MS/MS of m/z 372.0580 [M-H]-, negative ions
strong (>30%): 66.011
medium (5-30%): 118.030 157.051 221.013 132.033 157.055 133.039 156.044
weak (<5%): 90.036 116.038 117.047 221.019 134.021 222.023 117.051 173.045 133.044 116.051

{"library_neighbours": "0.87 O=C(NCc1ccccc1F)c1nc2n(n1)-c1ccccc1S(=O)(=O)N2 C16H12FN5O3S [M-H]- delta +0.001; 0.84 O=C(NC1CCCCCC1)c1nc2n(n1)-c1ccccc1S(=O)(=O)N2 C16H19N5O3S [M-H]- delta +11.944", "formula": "C16H12FN5O3S", "precursor_ion": "C16H11FN5O3S-", "smiles": "O=C(NCc1ccc(F)cc1)c1nc2n(n1)-c1ccccc1S(=O)(=O)N2", "instrument": "Bruker timsTOF Pro 2", "collision_energy": "60 eV", "ccs": "188.2"}
